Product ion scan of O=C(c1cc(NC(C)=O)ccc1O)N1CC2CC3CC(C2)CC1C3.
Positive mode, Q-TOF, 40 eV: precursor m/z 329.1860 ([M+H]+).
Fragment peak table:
strong (>30%): 135.1178 152.1444 178.0507 329.1865
medium (5-30%): 79.0546 93.0705 107.0863 136.0402
CCS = 180.0
